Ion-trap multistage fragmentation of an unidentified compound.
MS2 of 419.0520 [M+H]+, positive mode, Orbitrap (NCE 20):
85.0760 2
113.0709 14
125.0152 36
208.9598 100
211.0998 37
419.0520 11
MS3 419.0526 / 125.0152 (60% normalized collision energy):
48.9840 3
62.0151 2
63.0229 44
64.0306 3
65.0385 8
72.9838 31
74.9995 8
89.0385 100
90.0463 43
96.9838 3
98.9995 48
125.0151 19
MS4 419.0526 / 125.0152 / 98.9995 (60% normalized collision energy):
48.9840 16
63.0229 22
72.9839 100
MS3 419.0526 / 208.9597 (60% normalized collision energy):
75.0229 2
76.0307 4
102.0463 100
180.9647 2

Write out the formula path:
C20H21BrClN2O+, minus C13H15BrN2O gives C7H6Cl+, minus C2H2 gives C5H4Cl+
C20H21BrClN2O+, minus C11H15ClN2 gives C9H6BrO+
- Anyone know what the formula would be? C20H20BrClN2O
- Predicted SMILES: O=C(C=Cc1ccc(Br)cc1)N1CCN(Cc2ccc(Cl)cc2)CC1
